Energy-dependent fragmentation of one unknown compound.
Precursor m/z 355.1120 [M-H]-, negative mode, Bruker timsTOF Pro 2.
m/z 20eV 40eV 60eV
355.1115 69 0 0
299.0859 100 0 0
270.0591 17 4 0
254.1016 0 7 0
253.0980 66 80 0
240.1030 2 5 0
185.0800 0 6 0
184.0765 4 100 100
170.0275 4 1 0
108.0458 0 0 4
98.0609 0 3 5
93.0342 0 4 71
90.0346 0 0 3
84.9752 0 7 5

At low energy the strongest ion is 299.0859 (C16H15N2O2S-), but at high energy 184.0765 (C12H10NO-) outgrows it.
Formula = C19H20N2O3S
Name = N-(3-phenoxyphenyl)-3-propanoyl-1,3-thiazolidine-4-carboxamide
Smiles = CCC(=O)N1CSCC1C(=O)Nc1cccc(Oc2ccccc2)c1
